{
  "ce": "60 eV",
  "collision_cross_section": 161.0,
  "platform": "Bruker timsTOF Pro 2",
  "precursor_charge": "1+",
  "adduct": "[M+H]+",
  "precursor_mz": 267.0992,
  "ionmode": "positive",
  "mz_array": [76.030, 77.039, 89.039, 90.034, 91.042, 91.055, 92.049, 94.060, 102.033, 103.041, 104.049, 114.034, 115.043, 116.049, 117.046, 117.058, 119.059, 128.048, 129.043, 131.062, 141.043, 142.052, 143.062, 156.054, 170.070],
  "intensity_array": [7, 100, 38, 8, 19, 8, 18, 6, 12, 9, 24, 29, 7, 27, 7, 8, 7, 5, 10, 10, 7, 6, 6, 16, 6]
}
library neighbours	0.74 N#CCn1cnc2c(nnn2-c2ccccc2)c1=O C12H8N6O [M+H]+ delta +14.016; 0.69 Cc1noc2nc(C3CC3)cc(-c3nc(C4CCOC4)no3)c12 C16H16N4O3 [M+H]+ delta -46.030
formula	C13H10N6O
smiles	N#CCCn1nnc2c(cnn2-c2ccccc2)c1=O
